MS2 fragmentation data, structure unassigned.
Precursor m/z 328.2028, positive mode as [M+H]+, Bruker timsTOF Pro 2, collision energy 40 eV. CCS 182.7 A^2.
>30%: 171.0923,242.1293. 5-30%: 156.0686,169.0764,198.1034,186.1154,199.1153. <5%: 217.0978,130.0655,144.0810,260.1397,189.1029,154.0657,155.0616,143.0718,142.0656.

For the [M+H]+ case the neutral comes to 328.2028 - 1.0073 = 327.1955 Da.
Within 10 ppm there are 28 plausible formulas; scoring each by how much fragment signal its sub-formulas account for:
C10H27FN7O2P +2.2 ppm, 82%
C19H25N3O2 +2.6 ppm, 96%
C9H23F2N9O2 +3.8 ppm, 86%
best_formula=C19H25N3O2 ppm_error=+2.6 rdbe=9
Assigned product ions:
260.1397 C14H18N3O2+, loss of C5H8
242.1293 C14H16N3O+, loss of C5H10O
198.1034 C12H12N3+, loss of C7H14O2
186.1154 C12H14N2+, loss of C7H12NO2
171.0923 C11H11N2+, loss of C8H15NO2
169.0764 C11H9N2+, loss of C8H17NO2
156.0686 C10H8N2+, loss of C9H18NO2
130.0655 C9H8N+, loss of C10H18N2O2
Which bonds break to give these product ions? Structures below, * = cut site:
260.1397 *OCCN(*)C(=O)c1cc(N(C)C)c2ccccc2n1
242.1293 *CCN(*)C(=O)c1cc(N(C)C)c2ccccc2n1
171.0923 *c1cc(N(C)C)c2ccccc2n1
169.0764 *c1cc(N(C)C)c2ccccc2n1
These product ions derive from CCC1(C)COCCN1C(=O)c1cc(N(C)C)c2ccccc2n1, molecular formula C19H25N3O2.
